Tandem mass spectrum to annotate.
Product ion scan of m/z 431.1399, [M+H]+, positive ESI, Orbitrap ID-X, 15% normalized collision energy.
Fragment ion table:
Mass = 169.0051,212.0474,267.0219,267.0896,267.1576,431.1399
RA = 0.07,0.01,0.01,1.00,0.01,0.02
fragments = 267.0896 C13H16ClN2O2+, 169.0051 C8H6ClO2+
formula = C20H20ClFN6O2
smiles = COc1ccc(Cl)cc1C(=O)N1CCN(Cc2nnnn2-c2cccc(F)c2)CC1
